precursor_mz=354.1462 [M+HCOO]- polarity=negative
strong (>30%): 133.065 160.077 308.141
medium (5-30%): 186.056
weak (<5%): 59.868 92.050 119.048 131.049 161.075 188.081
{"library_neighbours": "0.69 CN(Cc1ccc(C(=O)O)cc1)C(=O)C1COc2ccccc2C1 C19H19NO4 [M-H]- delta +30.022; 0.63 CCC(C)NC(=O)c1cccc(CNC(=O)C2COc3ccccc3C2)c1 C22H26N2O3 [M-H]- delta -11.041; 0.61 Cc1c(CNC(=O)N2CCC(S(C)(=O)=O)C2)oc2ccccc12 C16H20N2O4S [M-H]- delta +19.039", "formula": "C18H19N3O2", "smiles": "Cc1ccc(CNC(=O)NCc2oc3ccccc3c2C)cn1", "instrument": "Bruker timsTOF Pro 2", "collision_energy": "20/40/60 eV combined", "ccs": "191.8"}
